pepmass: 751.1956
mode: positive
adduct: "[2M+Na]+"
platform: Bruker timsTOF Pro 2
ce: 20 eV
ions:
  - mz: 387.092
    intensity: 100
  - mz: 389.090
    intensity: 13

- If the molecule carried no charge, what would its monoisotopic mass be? 364.1028
- So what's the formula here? C16H20N4O2S2
- Fragmentation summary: 387.092 C16H20N4NaO2S2+
- Number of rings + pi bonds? 9
